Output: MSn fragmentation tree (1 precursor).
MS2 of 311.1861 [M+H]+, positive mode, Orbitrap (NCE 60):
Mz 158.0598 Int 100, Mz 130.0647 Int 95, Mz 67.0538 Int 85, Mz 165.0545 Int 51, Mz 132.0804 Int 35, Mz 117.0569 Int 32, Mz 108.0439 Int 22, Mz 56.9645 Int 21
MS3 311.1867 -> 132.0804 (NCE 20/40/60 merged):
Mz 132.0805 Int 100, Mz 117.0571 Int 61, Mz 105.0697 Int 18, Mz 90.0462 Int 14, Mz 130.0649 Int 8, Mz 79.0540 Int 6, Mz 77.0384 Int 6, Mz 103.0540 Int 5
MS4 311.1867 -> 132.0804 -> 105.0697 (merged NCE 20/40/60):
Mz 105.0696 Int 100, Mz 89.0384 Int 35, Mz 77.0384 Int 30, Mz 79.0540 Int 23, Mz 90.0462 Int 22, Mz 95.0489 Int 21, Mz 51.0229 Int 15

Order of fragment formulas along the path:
C18H23N4O+ -(C9H13N3O)-> C9H10N+ -(CHN)-> C8H9+
Neutral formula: C18H22N4O
Inferred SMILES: C1CC=C(CCNC(=O)c2cn(-c3ccc(C)cc3)nn2)CC1
